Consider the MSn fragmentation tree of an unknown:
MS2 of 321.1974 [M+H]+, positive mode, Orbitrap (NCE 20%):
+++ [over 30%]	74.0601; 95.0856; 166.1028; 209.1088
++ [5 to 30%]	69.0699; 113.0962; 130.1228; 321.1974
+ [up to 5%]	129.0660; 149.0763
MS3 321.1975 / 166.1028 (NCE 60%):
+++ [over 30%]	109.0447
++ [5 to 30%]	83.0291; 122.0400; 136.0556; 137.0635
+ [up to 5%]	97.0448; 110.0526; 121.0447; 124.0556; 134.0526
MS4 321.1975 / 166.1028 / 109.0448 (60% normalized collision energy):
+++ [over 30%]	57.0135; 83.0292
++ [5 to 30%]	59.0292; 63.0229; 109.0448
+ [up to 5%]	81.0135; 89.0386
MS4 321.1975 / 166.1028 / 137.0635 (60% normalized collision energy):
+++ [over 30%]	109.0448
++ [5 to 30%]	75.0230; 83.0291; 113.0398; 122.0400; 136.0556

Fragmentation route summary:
C18H26FN2O2+, minus C8H13NO2 gives C10H13FN+, minus C3H7N gives C7H6F+
C18H26FN2O2+, minus C8H13NO2 gives C10H13FN+, minus C2H5 gives C8H8FN+
Formula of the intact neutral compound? C18H25FN2O2. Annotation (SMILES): CC1(C)CC(NC(=O)NCC2(c3ccc(F)cc3)CC2)CCO1.
